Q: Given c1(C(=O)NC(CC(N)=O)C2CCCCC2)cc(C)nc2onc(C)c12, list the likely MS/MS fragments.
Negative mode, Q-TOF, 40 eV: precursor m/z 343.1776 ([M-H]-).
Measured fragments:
106.0303:100 190.0620:37[C9H8N3O2-] 147.0558:27[C8H7N2O-] 284.1403:20[C16H18N3O2-] 195.1142:8[C10H15N2O2-] 189.0685:4[C10H9N2O2-] 343.1774:3[C18H23N4O3-] 120.0444:3 153.1021:2[C8H13N2O-] 156.0216:2[C8H2N3O-]
CCS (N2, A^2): 186.5
